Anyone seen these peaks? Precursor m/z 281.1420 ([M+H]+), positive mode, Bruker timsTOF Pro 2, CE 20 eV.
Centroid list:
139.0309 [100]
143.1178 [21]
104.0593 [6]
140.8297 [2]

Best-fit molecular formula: C15H21ClN2O. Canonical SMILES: c1(C(C)N(C(=O)C(N)CC)C2CC2)ccc(Cl)cc1.
